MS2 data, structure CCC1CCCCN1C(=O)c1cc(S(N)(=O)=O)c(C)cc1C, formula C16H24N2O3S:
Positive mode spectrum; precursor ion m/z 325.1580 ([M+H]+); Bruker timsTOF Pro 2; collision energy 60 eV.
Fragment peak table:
77.040 ... 11 | 79.053 ... 7 | 91.055 ... 16 |
93.071 ... 4 | 102.047 ... 5 | 103.054 ... 100 |
105.070 ... 15 | 119.049 ... 14 | 120.081 ... 4 |
121.011 ... 10 | 131.049 ... 38 | 133.065 ... 7 |
138.013 ... 7 | 139.021 ... 6 | 149.005 ... 17 |
166.009 ... 33 | 172.076 ... 3 | 195.011 ... 4 |
200.108 ... 4 | 212.038 ... 7
Ion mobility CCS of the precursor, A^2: 177.5
